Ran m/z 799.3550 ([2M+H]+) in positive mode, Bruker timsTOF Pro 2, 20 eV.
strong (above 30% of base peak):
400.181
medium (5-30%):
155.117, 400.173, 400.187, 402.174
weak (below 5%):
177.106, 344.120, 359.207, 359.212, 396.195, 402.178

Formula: C20H25N5O2S
Fragments: 155.117 C8H15N2O+
Groups: amide; urea; benzene ring; pyrrolidine
Smiles: CC(C)(c1ccccc1)c1nnc(NC(=O)N2CCCC2C(=O)NC2CC2)s1
